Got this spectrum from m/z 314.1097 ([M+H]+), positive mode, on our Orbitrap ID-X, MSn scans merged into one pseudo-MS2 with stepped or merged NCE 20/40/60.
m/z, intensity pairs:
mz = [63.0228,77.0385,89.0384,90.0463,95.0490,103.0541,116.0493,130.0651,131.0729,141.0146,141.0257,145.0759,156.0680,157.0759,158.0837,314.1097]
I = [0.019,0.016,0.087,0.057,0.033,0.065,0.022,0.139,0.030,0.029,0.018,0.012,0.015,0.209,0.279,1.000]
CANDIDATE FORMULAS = C17H13F2N3O (-0.8 ppm), C14H20ClN3OS (+2.8 ppm), C13H25Cl2NOS (-3.1 ppm), C10H10F3N9 (+4.1 ppm); 25 CHNOPSFCl formulas within 5 ppm
FORMULA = C17H13F2N3O
FRAGMENTS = 158.0837 C10H10N2+, 157.0759 C10H9N2+, 89.0384 C7H5+
SMILES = O=C(NCc1ccc(-n2ccnc2)cc1)c1ccc(F)c(F)c1
NAME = 3,4-DIFLUORO-N-{[4-(1H-IMIDAZOL-1-YL)PHENYL]METHYL}BENZAMIDE
